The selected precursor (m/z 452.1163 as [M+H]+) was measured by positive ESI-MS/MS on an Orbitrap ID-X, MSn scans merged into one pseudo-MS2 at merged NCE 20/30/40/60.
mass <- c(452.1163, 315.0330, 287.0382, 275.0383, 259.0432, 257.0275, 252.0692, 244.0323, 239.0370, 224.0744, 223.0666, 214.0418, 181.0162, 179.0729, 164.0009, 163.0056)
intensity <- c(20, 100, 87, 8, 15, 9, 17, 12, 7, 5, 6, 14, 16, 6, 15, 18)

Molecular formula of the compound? C24H19ClFN3O3. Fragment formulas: 315.0330 C16H9ClFN2O2+; 287.0382 C15H9ClFN2O+; 163.0056 C8H4ClN2+. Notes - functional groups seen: amide; benzene ring; pyrimidine; aryl fluoride; aryl chloride. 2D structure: CCOc1ccccc1NC(=O)Cn1c(=O)nc(-c2ccccc2F)c2cc(Cl)ccc21.
